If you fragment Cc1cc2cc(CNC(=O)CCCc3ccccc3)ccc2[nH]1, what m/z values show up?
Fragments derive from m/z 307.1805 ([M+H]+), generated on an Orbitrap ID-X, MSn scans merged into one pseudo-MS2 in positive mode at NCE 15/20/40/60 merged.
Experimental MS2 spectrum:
mz,intensity
51.023,2
63.023,2
77.038,13
89.038,3
91.054,6
95.049,8
102.046,2
103.054,8
105.045,3
115.054,12
117.057,3
128.049,3
141.057,2
142.065,8
143.073,20
144.081,100
